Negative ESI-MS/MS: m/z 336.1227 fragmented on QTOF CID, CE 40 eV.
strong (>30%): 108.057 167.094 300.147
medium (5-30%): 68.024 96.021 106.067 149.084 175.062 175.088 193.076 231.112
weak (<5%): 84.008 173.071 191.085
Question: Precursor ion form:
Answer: [M+Cl]-
Question: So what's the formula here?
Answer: C15H19N5O2
Question: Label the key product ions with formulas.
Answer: 300.147 C15H18N5O2-, 167.094 C7H11N4O-, 149.084 C7H9N4-, 108.057 C5H6N3-, 106.067 C7H8N-
Question: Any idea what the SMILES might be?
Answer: O=C(NCC1CCC(c2ncn[nH]2)O1)c1[nH]ccc1C1CC1
